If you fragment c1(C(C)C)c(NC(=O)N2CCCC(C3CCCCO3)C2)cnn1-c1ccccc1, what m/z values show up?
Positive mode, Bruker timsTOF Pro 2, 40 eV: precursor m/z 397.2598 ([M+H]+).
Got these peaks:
170.1551 10 [C10H20NO+] | 185.1071 3 [C12H13N2+] | 186.0673 14 [C10H8N3O+] | 228.1146 100 [C13H14N3O+]
